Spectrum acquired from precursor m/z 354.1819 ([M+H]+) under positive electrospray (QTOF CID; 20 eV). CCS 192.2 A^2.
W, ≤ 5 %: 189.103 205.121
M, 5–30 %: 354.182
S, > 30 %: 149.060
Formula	C20H23N3O3
Smiles	CN1C(=O)CC(CNCc2ccc3c(c2)OCCO3)C1c1ccncc1
